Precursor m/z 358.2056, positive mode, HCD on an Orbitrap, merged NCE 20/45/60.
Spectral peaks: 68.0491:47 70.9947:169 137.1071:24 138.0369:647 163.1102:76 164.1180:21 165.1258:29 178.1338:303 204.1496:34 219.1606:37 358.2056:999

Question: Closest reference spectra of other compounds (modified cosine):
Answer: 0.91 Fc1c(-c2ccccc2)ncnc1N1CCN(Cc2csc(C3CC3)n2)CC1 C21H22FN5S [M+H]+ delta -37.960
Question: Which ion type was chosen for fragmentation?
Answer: [M+H]+
Question: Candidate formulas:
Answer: C11H31N7O2S2 (+0.7 ppm), C19H27N5S (-1.1 ppm), C15H30ClF2N3O2 (-3.2 ppm), C21H28ClN3 (+3.2 ppm); 18 CHNOPSFCl formulas within 5 ppm
Question: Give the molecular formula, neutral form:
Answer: C19H27N5S
Question: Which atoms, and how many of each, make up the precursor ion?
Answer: C19H28N5S+
Question: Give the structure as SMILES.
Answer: CC(C)(C)c1cc(N2CCN(Cc3csc(C4CC4)n3)CC2)ncn1
